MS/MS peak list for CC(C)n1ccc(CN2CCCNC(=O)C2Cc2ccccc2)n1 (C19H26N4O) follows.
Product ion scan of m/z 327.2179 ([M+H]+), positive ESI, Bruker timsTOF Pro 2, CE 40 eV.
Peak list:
81.0456	66	C4H5N2+
105.0706	11	C8H9+
123.0924	100	C7H11N2+
134.0971	4	C9H12N+
148.1132	2	C10H14N+
160.1127	2	C11H14N+
Collision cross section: 176.2
